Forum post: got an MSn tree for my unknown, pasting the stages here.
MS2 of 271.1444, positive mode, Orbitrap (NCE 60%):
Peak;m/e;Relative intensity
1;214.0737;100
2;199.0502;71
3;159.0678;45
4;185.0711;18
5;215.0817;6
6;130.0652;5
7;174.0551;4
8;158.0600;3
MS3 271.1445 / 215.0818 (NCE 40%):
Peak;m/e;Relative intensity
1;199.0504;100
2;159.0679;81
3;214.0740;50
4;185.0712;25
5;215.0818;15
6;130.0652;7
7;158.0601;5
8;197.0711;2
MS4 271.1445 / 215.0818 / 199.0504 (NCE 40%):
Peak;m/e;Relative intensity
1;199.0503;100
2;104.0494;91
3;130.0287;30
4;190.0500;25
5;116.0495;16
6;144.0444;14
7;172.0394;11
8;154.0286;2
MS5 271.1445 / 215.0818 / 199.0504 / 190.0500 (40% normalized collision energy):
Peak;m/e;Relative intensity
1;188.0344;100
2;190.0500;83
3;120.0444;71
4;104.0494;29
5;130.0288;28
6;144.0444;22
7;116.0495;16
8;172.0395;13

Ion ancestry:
C16H19N2O2+, minus C4H8 gives C12H11N2O2+, minus CH4 gives C11H7N2O2+
Adduct: [M+H]+
Formula: C16H18N2O2
Name: Quinolactacin A
Smiles: CCC(C)C1NC(=O)c2c1n(C)c1ccccc1c2=O
Reported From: Penicillium citrinum, Penicillium spathulatum
